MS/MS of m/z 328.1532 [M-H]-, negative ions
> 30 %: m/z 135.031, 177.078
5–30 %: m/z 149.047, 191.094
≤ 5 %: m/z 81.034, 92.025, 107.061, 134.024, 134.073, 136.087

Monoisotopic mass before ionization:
329.1600
Formulas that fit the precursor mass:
C15H19N7O2 (+1.4 ppm), C10H19F4N7O (+5.3 ppm), C9H21F2N7O4 (-5.6 ppm), C12H29ClN3O3P (-9.2 ppm), C13H29Cl2N3O2 (-9.7 ppm); 39 CHNOPSFCl formulas within 10 ppm
Formula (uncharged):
C15H19N7O2
Main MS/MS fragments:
191.094 C9H11N4O-, 177.078 C8H9N4O-, 135.031 C5H3N4O-
IHD?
10
Any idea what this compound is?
N-(1,3-dimethyl-1H-pyrazol-5-yl)-2-[4-oxo-1-(propan-2-yl)-1H,4H,5H-pyrazolo[3,4-d]pyrimidin-5-yl]acetamide
Suggested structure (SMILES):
Cc1cc(NC(=O)Cn2cnc3c(cnn3C(C)C)c2=O)n(C)n1
MS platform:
Bruker timsTOF Pro 2
Collision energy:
40 eV
Collision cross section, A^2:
186.0
